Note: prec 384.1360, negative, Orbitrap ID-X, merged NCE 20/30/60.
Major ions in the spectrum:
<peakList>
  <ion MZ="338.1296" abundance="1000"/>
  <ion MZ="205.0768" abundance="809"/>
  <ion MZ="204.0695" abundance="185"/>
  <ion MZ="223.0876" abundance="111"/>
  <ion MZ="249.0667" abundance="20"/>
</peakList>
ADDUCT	[M+HCOO]-
PRECURSOR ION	C23H18N3O3-
FORMULA	C22H17N3O
GROUPS	amide, benzene ring, pyridine
SMILES	Cc1cccc(NC(=O)c2cc(-c3ccncc3)nc3ccccc23)c1
